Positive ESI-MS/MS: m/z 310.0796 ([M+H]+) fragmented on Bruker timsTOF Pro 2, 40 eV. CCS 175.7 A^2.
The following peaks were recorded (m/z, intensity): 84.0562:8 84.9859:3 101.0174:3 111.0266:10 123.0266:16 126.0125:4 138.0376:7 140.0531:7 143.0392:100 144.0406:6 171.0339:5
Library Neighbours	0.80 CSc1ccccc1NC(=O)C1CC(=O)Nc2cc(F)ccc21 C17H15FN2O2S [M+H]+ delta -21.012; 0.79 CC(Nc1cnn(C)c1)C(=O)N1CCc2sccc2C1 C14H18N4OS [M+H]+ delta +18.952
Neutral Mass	309.0718
Candidate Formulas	C12H15N5OS2 (+1.7 ppm), C9H11ClF3N7 (+2.2 ppm), C13H16N3O2PS (+7.2 ppm), C9H16F4NO4P (-9.7 ppm); 57 CHNOPSFCl formulas within 10 ppm
Formula	C12H15N5OS2
Fragments	143.0392 C4H7N4S+; 140.0531 C7H10NS+; 138.0376 C7H8NS+; 123.0266 C7H7S+; 111.0266 C6H7S+
Rdbe	8
Groups	amide, thioether, thiophene
Smiles	CC(Sc1nnc(N)[nH]1)C(=O)N1CCc2sccc2C1
